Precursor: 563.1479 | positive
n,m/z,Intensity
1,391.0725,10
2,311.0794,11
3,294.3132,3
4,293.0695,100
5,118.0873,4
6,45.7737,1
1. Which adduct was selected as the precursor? [2M+Na]+
2. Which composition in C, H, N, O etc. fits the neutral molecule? C15H11FN2O2
3. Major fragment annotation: 293.0695 C15H11FN2NaO2+
4. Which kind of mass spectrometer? Bruker timsTOF Pro 2
5. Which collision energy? 20/40/60 eV combined
